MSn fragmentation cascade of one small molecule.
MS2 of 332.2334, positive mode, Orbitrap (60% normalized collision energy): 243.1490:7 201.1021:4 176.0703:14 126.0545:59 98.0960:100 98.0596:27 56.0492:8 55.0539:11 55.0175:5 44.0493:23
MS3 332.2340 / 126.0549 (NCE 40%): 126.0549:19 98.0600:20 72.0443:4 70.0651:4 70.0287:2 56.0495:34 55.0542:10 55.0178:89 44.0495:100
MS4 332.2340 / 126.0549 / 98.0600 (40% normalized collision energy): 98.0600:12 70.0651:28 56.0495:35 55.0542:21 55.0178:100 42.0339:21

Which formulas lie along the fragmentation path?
C19H30N3O2+, minus C13H22N2 gives C6H8NO2+, minus CO gives C5H8NO+
1. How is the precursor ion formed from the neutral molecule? [M+H]+
2. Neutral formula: C19H29N3O2
3. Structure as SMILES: CC(C)c1ccc(NC(=O)CCC(=O)NCCN2CCCC2)cc1
4. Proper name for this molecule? N~1~-(4-isopropylphenyl)-N~4~-[2-(1-pyrrolidinyl)ethyl]succinamide
